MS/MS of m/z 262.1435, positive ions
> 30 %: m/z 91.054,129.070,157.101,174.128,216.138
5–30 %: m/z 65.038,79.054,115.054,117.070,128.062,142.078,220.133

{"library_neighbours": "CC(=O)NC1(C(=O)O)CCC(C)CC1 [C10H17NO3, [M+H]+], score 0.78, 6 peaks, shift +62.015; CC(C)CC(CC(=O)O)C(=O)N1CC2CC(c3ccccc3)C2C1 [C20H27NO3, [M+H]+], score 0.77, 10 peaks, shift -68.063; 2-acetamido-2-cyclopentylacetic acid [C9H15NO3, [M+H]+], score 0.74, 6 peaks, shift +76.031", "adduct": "[M+H]+", "neutral_mass": "261.1365", "candidate_formulas": "C13H21F2NS (-0.2 ppm), C15H19NO3 (-1.0 ppm), C10H20ClN5O (+2.2 ppm); 7 CHNOPSFCl formulas within 5 ppm", "formula": "C15H19NO3", "fragments": "216.138 C14H18NO+; 174.128 C12H16N+; 91.054 C7H7+", "smiles": "CC(=O)NC1(C(=O)O)CCC(c2ccccc2)CC1", "instrument": "Orbitrap ID-X, MSn scans merged into one pseudo-MS2", "collision_energy": "stepped or merged NCE 15/20/40/60"}
